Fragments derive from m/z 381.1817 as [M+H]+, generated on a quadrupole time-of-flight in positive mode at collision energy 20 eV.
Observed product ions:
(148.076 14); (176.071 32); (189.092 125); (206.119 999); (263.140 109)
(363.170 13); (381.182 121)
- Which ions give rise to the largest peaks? 263.140 C14H19N2O3+, 206.119 C12H16NO2+, 189.092 C12H13O2+, 176.071 C10H10NO2+
- Deduce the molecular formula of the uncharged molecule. C22H24N2O4
- What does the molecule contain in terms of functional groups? amide, benzene ring, pyrrolidine
- Deduced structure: C1CC(c2cccc3c2OCCO3)N(C(=O)CNC(=O)Cc2ccccc2)C1
- What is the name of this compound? N-{2-[2-(2,3-dihydro-1,4-benzodioxin-5-yl)pyrrolidin-1-yl]-2-oxoethyl}-2-phenylacetamide
